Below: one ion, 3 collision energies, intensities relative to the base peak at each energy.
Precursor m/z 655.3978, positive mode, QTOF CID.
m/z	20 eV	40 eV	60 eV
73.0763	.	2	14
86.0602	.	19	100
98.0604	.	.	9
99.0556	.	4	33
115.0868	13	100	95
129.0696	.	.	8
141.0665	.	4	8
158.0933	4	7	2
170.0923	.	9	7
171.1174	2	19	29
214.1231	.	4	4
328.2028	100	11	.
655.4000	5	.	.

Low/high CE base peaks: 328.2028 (C19H26N3O2+) / 86.0602 (C4H8NO+).
What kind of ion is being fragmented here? [2M+H]+. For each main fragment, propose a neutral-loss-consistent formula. 328.2028 C19H26N3O2+, 171.1174 C13H15+, 115.0868 C5H11N2O+, 99.0556 C4H7N2O+, 86.0602 C4H8NO+, 73.0763 C3H9N2+. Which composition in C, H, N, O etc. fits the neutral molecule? C19H25N3O2. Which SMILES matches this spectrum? O=C1CCN(C(=O)NCC2CC23CCCc2ccccc23)CCN1.
